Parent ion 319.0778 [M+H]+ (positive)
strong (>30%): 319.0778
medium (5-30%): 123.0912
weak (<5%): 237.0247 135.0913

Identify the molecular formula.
C15H15ClN4S
Product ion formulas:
123.0912 C7H11N2+
Give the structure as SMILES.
Cc1nccn1CC1CN(c2nc3ccc(Cl)cc3s2)C1
Instrument:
Orbitrap ID-X
Energy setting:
20% (normalized)
